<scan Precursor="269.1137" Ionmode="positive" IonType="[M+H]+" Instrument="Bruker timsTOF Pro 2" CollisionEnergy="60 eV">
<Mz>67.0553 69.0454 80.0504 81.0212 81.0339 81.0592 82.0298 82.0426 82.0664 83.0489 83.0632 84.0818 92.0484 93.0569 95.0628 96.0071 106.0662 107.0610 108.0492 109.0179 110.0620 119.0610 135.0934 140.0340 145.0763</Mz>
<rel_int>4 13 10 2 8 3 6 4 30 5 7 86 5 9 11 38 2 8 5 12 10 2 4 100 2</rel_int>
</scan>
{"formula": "C12H16N2O5", "groups": "carboxylic acid; amide; methoxy", "smiles": "COCc1cc(C(=O)N(C2CC2)C(C)C(=O)O)no1"}
